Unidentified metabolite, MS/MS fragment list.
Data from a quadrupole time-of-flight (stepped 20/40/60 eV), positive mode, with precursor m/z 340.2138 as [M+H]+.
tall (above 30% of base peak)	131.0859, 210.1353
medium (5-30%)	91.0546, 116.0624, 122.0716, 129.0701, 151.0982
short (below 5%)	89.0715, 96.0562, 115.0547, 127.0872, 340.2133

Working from [M+H]+: M = 340.2138 - 1.0073 = 339.2065 Da.
We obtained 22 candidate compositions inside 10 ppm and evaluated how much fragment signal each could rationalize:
C16H26FN5O2 -1.6 ppm, 100%
C19H25N5O +1.8 ppm, 100%
C19H33NS2 +3.2 ppm, 82%
C16H29N5OS -8.1 ppm, 100%
Fragment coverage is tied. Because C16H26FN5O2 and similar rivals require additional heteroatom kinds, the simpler C19H25N5O is chosen (+1.8 ppm; RDBE 10).
Explained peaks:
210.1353 C9H16N5O+, loss of C10H10
151.0982 C7H11N4+, loss of C12H15NO
131.0859 C10H11+, loss of C9H15N5O
122.0716 C6H8N3+, loss of C13H18N2O
91.0546 C7H7+, loss of C12H19N5O; benzyl/tropylium
Substructures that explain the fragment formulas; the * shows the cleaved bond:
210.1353 *N(C)C(=O)CNC1CCc2ncnn2C1
151.0982 *CNC1CCc2ncnn2C1
131.0859 *C1CCCc2ccccc21
122.0716 *C1CCc2ncnn2C1
Hence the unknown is CN(C(=O)CNC1CCc2ncnn2C1)C1CCCc2ccccc21, corresponding to C19H25N5O.
